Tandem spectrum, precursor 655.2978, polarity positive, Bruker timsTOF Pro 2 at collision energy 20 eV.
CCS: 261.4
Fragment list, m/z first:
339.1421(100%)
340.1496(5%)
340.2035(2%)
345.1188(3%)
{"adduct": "[2M+Na]+", "formula": "C16H20N4O3", "fragments": "339.1421 C16H20N4NaO3+"}
